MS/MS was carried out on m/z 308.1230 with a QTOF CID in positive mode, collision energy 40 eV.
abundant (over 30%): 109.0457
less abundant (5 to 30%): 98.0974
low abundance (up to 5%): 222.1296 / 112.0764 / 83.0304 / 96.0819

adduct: [M+H]+
formula: C15H18FN3OS
diagnostic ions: 109.0457 = fluorobenzyl
smiles: Fc1ccccc1COC1CCN(Cc2nncs2)CC1
